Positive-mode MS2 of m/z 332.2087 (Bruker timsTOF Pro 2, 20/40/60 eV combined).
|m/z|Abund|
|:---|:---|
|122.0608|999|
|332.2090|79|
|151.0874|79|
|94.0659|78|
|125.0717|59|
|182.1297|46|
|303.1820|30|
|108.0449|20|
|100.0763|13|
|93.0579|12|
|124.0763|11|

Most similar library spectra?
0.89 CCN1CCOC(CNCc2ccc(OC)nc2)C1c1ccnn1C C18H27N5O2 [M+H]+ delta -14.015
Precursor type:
[M+H]+
Monoisotopic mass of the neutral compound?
331.2008
Which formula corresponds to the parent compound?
C17H25N5O2
Which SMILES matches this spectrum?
COc1ccc(CNCC2OCCN(C)C2c2ccnn2C)cn1
